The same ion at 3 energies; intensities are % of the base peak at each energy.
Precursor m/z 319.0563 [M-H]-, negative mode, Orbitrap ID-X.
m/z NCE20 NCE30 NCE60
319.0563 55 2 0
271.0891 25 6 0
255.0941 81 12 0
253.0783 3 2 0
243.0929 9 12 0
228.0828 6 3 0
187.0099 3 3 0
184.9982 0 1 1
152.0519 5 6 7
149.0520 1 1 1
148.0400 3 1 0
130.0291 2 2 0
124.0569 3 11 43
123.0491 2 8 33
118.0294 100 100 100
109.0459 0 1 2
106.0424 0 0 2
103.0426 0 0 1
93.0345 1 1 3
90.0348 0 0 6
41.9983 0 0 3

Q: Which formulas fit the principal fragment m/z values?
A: 124.0569 C7H7FN-; 118.0294 C7H4NO-
Q: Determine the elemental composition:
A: C15H13FN2O3S
Q: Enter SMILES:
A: Cc1ccc(NS(=O)(=O)Cc2noc3ccccc23)cc1F
